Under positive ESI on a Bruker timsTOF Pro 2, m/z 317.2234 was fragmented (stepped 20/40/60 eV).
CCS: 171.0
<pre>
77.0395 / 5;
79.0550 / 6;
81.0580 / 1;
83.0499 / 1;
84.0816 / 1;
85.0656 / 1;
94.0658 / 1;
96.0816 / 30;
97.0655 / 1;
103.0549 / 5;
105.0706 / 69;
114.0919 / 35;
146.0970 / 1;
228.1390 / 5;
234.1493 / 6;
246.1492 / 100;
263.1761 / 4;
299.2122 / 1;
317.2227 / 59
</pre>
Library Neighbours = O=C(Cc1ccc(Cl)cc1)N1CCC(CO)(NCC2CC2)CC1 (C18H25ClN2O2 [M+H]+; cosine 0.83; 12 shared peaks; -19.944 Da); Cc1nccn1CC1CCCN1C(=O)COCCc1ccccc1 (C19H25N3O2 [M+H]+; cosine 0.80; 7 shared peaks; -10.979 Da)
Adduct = [M+H]+
Formula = C19H28N2O2
Precursor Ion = C19H29N2O2+
Diagnostic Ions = 77.0395 = phenyl
Name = (2R)-1-{4-[(cyclopropylmethyl)amino]-4-(hydroxymethyl)piperidin-1-yl}-2-phenylpropan-1-one
Smiles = CC(C(=O)N1CCC(CO)(NCC2CC2)CC1)c1ccccc1
